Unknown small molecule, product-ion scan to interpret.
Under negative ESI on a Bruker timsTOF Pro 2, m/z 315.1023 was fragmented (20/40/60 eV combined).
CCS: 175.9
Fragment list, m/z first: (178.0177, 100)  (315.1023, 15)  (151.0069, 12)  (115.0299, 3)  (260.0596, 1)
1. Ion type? [M-H]-
2. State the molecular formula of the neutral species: C16H17ClN4O
3. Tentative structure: CCc1noc(CC)c1CNc1cnc2cc(Cl)ccc2n1
